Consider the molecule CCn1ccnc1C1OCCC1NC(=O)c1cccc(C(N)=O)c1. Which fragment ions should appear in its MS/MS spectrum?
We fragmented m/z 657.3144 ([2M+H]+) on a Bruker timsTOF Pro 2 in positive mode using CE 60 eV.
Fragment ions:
{"mass_to_charge": [92.0508,120.0448,137.0712,137.1078,148.0402,164.1185,165.0982,233.0928,265.1103,299.1507,311.1499,329.1590],
 "y": [7,5,8,5,26,13,10,4,6,40,23,100]}
CCS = 235.3
